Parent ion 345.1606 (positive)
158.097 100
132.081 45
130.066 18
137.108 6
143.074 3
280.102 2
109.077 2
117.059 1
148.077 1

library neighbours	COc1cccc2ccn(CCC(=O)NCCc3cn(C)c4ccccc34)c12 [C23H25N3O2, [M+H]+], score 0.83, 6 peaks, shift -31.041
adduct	[M+H-NH3]+
neutral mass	361.1790
formula	C22H23N3O2
fragments	158.097 C11H12N+, 132.081 C9H10N+, 130.066 C9H8N+
diagnostic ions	130.066 = indolylmethyl (quinolinium)
smiles	CCn1cc(CC(=O)N2Cc3ccccc3CC2C(N)=O)c2ccccc21
name	(3S)-2-[2-(1-ethyl-1H-indol-3-yl)acetyl]-1,2,3,4-tetrahydroisoquinoline-3-carboxamide
instrument	Bruker timsTOF Pro 2
collision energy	40 eV
ccs	189.1
